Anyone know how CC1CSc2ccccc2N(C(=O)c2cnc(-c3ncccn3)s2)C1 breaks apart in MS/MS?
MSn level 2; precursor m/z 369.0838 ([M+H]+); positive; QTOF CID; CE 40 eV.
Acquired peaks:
106.0405 2
136.0217 14 C7H6NS+
152.0176 7 C7H6NOS+
162.0130 36 C7H4N3S+
164.0241 15
178.0695 2 C10H12NS+
190.0076 100 C8H4N3OS+
253.0555 3 C13H9N4S+
313.0218 3 C14H9N4OS2+
369.0853 79 C18H17N4OS2+
